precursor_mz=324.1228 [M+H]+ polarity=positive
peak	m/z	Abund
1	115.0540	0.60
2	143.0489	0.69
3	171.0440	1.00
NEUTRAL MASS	323.1158
FORMULA	C19H17NO4
NAME	N-(2,4-dimethoxyphenyl)-1-benzoxepine-4-carboxamide
SMILES	COc1ccc(NC(=O)C2=Cc3ccccc3OC=C2)c(OC)c1
INSTRUMENT	Orbitrap ID-X
COLLISION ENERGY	NCE 60
